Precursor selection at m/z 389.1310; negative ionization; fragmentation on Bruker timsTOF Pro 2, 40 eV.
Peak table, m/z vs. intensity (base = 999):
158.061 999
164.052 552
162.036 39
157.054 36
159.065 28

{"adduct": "[M+HCOO]-", "candidate_formulas": "C19H18F2N2O2 (-2.4 ppm), C20H22FO2P (-3.9 ppm), C25H16N2 (+4.2 ppm), C14H21F5N2S (-5.1 ppm); 71 CHNOPSFCl formulas within 10 ppm", "formula": "C19H18F2N2O2", "groups": "amide; lactam; benzene ring; aryl fluoride", "smiles": "CC(NC(=O)CCc1ccc(F)cc1F)c1ccc2c(c1)CC(=O)N2"}
